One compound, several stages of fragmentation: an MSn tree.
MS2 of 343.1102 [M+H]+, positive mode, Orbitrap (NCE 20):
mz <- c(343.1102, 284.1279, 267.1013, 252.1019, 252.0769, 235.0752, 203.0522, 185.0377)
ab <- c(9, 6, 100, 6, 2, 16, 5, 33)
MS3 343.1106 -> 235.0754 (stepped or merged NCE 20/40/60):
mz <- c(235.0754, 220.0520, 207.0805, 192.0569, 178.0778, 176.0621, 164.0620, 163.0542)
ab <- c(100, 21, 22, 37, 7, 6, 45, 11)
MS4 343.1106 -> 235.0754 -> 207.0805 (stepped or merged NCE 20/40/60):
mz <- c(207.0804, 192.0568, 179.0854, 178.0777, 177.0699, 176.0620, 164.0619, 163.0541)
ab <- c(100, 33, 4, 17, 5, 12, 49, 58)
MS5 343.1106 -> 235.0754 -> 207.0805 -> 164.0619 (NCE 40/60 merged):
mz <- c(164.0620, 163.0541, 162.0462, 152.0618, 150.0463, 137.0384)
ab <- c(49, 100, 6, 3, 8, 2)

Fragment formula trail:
C18H19N2O3S+ -(C2H8N2OS)-> C16H11O2+ -(CO)-> C15H11O+ -(C2H3O)-> C13H8+
1. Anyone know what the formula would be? C18H18N2O3S
2. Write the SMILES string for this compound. COC(=O)C1=C(C)NC(=S)NC1c1ccc(OC)c2ccccc12
